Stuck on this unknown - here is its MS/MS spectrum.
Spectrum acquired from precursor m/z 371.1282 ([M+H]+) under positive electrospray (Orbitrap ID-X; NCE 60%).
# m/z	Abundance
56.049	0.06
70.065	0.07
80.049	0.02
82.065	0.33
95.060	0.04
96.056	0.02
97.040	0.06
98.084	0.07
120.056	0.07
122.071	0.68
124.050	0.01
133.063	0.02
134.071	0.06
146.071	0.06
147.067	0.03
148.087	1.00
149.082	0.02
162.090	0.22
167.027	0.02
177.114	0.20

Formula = C17H18N6O2S
Smiles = O=C(CN1CCN(c2cnccn2)CC1)Nc1nc(-c2ccco2)cs1
